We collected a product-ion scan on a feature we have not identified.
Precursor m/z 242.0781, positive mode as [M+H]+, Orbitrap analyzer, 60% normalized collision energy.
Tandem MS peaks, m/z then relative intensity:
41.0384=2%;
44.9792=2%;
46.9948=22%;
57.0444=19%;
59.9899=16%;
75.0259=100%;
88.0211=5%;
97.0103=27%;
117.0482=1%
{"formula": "C10H15N3S2", "groups": "tertiary amine; thioether; thiophene", "smiles": "CCSC1=NCN(Cc2cccs2)CN1"}
